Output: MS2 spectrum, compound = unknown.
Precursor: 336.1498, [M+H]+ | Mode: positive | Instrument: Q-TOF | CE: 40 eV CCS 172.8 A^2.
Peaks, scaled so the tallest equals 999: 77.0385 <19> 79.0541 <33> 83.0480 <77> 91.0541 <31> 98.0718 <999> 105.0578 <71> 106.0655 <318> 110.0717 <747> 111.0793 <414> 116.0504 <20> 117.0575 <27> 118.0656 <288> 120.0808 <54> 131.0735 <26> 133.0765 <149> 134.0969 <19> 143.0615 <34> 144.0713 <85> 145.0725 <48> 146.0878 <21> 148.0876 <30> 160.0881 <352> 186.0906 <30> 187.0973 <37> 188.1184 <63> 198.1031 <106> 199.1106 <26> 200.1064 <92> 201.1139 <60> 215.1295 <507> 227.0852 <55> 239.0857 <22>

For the [M+H]+ case the neutral comes to 336.1498 - 1.0073 = 335.1425 Da.
48 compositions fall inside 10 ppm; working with C15H21N5O2S (+2.8 ppm; RDBE 8).
Working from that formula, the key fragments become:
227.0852 C10H15N2O2S+, loss of C5H7N3
215.1295 C12H15N4+, loss of C3H7NO2S
201.1139 C11H13N4+, loss of C4H9NO2S
198.1031 C12H12N3+, loss of C3H10N2O2S
118.0656 C8H8N+, loss of C7H14N4O2S
110.0717 C5H8N3+, loss of C10H14N2O2S
106.0655 C7H8N+, loss of C8H14N4O2S
105.0578 C7H7N+, loss of C8H15N4O2S
98.0718 C4H8N3+, loss of C11H14N2O2S
Q: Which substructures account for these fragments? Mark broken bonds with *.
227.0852 *Nc1cccc(S(=O)(=O)NC2CC2)c1C
215.1295 *c1cccc(NCc2n[nH]c(CC)n2)c1C
118.0656 *CNc1cccc(*)c1C
110.0717 *Cc1n[nH]c(CC)n1
Record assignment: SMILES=CCc1nc(CNc2cccc(S(=O)(=O)NC3CC3)c2C)n[nH]1; formula=C15H21N5O2S
